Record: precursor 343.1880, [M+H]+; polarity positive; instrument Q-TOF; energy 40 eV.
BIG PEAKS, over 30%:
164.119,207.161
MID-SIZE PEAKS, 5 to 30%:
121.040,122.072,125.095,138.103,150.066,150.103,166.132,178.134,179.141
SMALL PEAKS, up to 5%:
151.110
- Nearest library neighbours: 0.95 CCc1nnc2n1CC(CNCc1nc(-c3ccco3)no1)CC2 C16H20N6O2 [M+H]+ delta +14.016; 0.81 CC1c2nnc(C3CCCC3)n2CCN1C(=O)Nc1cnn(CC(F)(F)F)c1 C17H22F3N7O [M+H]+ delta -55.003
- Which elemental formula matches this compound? C17H22N6O2
- Precursor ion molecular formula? C17H23N6O2+
- Annotated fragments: 207.161 C11H19N4+, 178.134 C10H16N3+, 164.119 C9H14N3+
- Substructure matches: secondary amine, furan
- SMILES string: c12nnc(C(C)C)n1CC(CNCc1nc(-c3ccco3)no1)CC2
